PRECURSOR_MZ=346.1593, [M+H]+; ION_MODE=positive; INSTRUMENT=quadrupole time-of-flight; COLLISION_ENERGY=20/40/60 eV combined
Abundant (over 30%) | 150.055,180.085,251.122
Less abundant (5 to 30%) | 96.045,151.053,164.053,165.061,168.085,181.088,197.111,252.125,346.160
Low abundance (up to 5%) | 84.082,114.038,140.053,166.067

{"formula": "C18H23N3O2S", "smiles": "CCc1csc(C2CCCN(C(=O)CCn3ccccc3=O)C2)n1"}
